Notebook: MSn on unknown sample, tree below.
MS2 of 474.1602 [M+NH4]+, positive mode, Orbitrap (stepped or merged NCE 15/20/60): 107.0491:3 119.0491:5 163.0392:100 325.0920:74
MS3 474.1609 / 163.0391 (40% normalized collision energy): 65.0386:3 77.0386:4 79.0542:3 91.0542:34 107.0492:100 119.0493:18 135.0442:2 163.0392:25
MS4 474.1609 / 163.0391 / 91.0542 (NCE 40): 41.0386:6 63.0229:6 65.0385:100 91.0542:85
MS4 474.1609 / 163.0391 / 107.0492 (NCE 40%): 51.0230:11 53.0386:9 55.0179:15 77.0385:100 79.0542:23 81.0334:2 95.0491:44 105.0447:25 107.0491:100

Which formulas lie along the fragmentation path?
C20H28NO12+, minus C11H21NO9 gives C9H7O3+, minus C2O2 gives C7H7O+
formula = C20H24O12
class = Coumarin glycosides
np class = Shikimates and Phenylpropanoids / Coumarins / Simple coumarins
smiles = O=c1ccc2ccc(OC3OC(COC4OCC(O)C(O)C4O)C(O)C(O)C3O)cc2o1
